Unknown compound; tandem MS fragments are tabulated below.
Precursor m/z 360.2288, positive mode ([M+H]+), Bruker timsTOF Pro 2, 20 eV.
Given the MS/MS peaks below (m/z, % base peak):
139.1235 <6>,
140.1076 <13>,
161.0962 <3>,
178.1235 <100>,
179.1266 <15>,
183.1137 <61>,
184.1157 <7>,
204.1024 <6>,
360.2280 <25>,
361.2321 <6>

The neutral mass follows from [M+H]+ as 360.2288 - 1.0073 = 359.2215 Da.
28 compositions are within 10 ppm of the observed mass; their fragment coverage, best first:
C20H29N3O3 +1.8 ppm, 94%
C17H33N3O3S -7.6 ppm, 93%
C13H29N9OS -0.2 ppm, 91%
C14H30N7O2P +4.6 ppm, 91%
Final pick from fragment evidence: C20H29N3O3, at +1.8 ppm, RDBE 8.
Annotated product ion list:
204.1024 C12H14NO2+, loss of C8H16N2O
183.1137 C9H15N2O2+, loss of C11H15NO
178.1235 C11H16NO+, loss of C9H14N2O2
140.1076 C8H14NO+, loss of C12H16N2O2
139.1235 C8H15N2+, loss of C12H15NO3
Substructures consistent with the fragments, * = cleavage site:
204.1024 *C(=O)N1CCC(c2ccc(OC)cc2)C1
183.1137 *C(=O)NC1CCC(C(=O)NC)CC1
178.1235 *N1CCC(c2ccc(OC)cc2)C1
140.1076 *C1CCC(C(=O)NC)CC1
Result: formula C20H29N3O3, SMILES CNC(=O)C1CCC(NC(=O)N2CCC(c3ccc(OC)cc3)C2)CC1
Why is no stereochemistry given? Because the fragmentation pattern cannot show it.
